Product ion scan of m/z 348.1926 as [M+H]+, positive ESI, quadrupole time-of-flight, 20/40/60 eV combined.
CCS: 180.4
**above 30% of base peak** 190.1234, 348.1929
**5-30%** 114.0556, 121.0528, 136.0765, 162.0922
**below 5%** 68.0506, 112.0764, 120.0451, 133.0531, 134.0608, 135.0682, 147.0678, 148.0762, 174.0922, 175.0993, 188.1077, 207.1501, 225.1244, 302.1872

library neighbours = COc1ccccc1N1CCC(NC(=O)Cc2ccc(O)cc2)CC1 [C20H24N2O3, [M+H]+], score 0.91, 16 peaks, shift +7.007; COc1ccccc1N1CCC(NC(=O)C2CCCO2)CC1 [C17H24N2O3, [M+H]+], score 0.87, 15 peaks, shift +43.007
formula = C18H25N3O4
fragments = 190.1234 C12H16NO+; 162.0922 C10H12NO+; 136.0765 C8H10NO+; 121.0528 C7H7NO+; 114.0556 C5H8NO2+
groups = carboxylic acid; amide; methoxy; secondary amine; aniline nitrogen; benzene ring; piperidine
smiles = COc1ccccc1N1CCC(NC(=O)C2CCC(C(=O)O)N2)CC1
